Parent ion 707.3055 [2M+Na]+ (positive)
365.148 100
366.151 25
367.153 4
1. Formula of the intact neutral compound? C19H22N2O4
2. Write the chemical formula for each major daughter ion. 365.148 C19H22N2NaO4+
3. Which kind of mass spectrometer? Bruker timsTOF Pro 2
4. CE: 20/40/60 eV combined
5. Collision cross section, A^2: 248.4
